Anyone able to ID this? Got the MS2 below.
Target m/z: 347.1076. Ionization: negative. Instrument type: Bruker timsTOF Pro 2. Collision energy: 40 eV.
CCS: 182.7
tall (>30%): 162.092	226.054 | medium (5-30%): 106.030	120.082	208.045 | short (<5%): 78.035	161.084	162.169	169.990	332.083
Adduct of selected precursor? [M-H]-. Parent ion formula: C17H19N2O4S-. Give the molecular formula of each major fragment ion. 226.054 C10H12NO3S-; 208.045 C10H10NO2S-; 162.092 C10H12NO-; 120.082 C8H10N-; 106.030 C6H4NO-. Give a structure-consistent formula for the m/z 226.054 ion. C10H12NO3S-. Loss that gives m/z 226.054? C7H7NO. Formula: C17H20N2O4S. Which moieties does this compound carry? amide; methoxy; aniline nitrogen; sulfonamide; benzene ring. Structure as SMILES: COc1ccc(NS(=O)(=O)c2c(C)cc(NC(C)=O)cc2C)cc1.
